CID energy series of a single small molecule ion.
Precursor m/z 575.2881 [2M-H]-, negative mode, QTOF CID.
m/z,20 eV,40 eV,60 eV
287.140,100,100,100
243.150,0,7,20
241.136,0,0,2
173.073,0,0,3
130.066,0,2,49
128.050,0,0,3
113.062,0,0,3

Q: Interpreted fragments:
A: 287.140 C16H19N2O3-, 243.150 C15H19N2O-, 130.066 C9H8N-
Q: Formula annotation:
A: C16H20N2O3
Q: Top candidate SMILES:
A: c1cccc2c(C(=O)NC(C)(CCC)C(=O)O)cn(C)c12
Q: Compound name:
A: 2-methyl-2-[(1-methyl-1H-indol-3-yl)formamido]pentanoic acid
